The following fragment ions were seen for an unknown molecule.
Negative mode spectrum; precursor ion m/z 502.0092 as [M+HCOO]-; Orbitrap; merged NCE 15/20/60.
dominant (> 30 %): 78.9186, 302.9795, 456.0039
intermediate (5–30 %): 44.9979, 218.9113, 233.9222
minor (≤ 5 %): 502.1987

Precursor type [M+HCOO]-; M(neutral) = 502.0092 - 44.9982 = 457.0110 Da.
Allowing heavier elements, C17H20BrN3O3S2 fits at -4.3 ppm (RDBE 9).
Explaining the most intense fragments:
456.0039 C17H19BrN3O3S2-, loss of formic acid from the adduct (CH2O2)
233.9222 C6H5BrNO2S-, loss of C12H16N2O3S
218.9113 C6H4BrO2S-, loss of C12H17N3O3S
78.9186 Br-, loss of C18H21N3O5S2; bromide
Likely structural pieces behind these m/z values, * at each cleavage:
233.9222 *N(*)S(=O)(=O)c1cccc(Br)c1
218.9113 *S(=O)(=O)c1cccc(Br)c1
This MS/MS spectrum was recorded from CC(NC(=O)N1CCN(S(=O)(=O)c2cccc(Br)c2)CC1)c1cccs1, which has the formula C17H20BrN3O3S2.
